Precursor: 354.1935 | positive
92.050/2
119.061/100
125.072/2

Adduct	[M+H]+
Formula	C19H23N5O2
Precursor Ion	C19H24N5O2+
Smiles	CC(=O)NCc1cc(OC2CCN(Cc3cc(C#N)n(C)c3)C2)ccn1
Instrument	Bruker timsTOF Pro 2
Collision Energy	40 eV
Ccs	184.3
